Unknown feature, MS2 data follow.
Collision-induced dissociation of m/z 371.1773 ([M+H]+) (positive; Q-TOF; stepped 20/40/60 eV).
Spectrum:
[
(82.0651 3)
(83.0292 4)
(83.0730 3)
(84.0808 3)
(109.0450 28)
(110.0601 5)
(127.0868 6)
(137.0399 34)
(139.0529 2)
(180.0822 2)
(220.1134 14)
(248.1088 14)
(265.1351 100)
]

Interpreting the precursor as [M+H]+ gives M = 371.1773 - 1.0073, i.e. 370.1700 Da.
A 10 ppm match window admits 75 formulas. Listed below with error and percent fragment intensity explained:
C14H23FN8OS +0.2 ppm, 100%
C21H23FN2O3 +2.0 ppm, 100%
C21H26N2O2S -4.0 ppm, 100%
C15H24FN6O2P +4.8 ppm, 100%
Tied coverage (C21H23FN2O3 / C21H26N2O2S). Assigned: C21H23FN2O3 | +2.0 ppm | RDBE 11
What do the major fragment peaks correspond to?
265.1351 C14H18FN2O2+, loss of C7H6O
248.1088 C14H15FNO2+, loss of C7H9NO
220.1134 C13H15FNO+, loss of C8H9NO2
137.0399 C8H6FO+, loss of C13H18N2O2
127.0868 C6H11N2O+, loss of C15H13FO2
110.0601 C6H8NO+, loss of C15H16FNO2
109.0450 C7H6F+, loss of C14H18N2O3; fluorobenzyl
Structural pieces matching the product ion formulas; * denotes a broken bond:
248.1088 *C1CCCN(Cc2cc(F)cc3c2OC(*)OC3)C1
127.0868 *N1CCCC(C(N)=O)C1
110.0601 *C(=O)C1CCCN(*)C1
Conclusion: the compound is NC(=O)C1CCCN(Cc2cc(F)cc3c2OC(c2ccccc2)OC3)C1, formula C21H23FN2O3.
